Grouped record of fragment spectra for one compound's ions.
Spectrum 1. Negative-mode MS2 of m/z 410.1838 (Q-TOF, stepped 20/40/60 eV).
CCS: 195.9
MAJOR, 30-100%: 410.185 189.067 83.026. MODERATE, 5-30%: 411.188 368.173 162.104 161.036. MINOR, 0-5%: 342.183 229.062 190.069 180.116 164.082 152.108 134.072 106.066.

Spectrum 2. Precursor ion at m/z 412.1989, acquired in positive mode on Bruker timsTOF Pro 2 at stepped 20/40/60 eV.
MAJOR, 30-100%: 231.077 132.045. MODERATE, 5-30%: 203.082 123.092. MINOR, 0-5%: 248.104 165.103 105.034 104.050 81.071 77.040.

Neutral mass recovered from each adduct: 411.1911 from 410.1838 as [M-H]-; 411.1916 from 412.1989 as [M+H]+.
1. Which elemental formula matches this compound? C21H25N5O4
2. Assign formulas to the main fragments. from the [M-H]- precursor, 368.173 C19H22N5O3-; 189.067 C10H9N2O2-; 162.104 C9H12N3-; 161.036 C8H5N2O2-; 83.026 C3H3N2O-
3. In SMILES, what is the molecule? CCn1c(=O)c2ccccc2n(CC(=O)NC2(c3noc(C)n3)CCCCC2)c1=O
